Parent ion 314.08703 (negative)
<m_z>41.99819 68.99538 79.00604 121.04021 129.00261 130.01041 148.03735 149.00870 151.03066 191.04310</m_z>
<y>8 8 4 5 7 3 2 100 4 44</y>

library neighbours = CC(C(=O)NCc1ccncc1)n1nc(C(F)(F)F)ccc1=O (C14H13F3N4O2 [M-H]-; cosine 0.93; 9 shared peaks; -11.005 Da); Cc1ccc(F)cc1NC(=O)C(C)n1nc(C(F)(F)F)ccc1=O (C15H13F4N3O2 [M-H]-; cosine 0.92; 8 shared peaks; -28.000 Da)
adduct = [M-H]-
formula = C12H12F3N5O2
diagnostic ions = 41.99819 = cyanate
groups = amide, pyrazole, trifluoromethyl
smiles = CC(C(=O)Nc1cnn(C)c1)n1nc(C(F)(F)F)ccc1=O
instrument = Orbitrap ID-X, MSn scans merged into one pseudo-MS2
collision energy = merged NCE 15/20/40/60
